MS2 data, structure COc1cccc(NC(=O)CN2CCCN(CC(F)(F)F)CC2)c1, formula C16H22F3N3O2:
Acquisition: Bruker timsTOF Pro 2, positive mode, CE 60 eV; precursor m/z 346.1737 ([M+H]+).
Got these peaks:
70.066,119[C4H8N+]  78.043,47  82.066,171[C5H8N+]  83.011,212[C2H2F3+]  84.082,54[C5H10N+]  104.032,52[C4H4F2N+]  110.022,1000[C3H3F3N+]  120.043,47[C7H6NO+]  126.052,225[C4H7F3N+]  140.070,82  150.052,54[C6H7F3N+]  152.069,605[C6H9F3N+]
CCS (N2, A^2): 179.3
